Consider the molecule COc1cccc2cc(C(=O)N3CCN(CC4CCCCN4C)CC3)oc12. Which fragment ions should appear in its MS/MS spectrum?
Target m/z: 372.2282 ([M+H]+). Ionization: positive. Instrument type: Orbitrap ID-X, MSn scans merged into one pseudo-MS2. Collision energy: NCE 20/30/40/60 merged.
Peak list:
[41.039, 4][C3H5+] [42.034, 5][C2H4N+] [44.050, 5][C2H6N+] [55.054, 6][C4H7+] [56.049, 3][C3H6N+] [58.065, 34][C3H8N+] [68.049, 4][C4H6N+] [70.065, 9][C4H8N+] [84.081, 4][C5H10N+] [112.112, 100][C7H14N+] [372.228, 12][C21H30N3O3+]
